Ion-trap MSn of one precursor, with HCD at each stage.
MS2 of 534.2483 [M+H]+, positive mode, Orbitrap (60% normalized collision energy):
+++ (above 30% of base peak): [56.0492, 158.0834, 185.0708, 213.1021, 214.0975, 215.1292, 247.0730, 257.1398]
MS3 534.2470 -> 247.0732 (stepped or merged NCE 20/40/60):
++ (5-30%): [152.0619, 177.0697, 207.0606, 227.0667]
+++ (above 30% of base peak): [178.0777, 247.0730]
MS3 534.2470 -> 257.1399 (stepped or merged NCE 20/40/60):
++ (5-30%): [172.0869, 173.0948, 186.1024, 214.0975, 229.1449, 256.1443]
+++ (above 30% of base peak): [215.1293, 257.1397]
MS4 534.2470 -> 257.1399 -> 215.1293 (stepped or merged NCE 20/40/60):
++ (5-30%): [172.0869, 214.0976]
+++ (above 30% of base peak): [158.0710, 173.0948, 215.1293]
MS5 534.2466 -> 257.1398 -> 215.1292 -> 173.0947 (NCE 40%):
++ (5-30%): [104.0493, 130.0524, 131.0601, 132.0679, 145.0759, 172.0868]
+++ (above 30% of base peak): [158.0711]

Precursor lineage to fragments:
C30H31F3N5O+ -(C16H14F3N)-> C14H17N4O+ -(C2H2O)-> C12H15N4+ -(C2H4N)-> C10H11N3+
Formula: C30H30F3N5O
Name: ILK-IN-2
Smiles: CNC(=O)CCc1cc(-c2ccc(-c3ccc(C(F)(F)F)cc3)cc2)nn1-c1ccc(N2CCNCC2)cc1
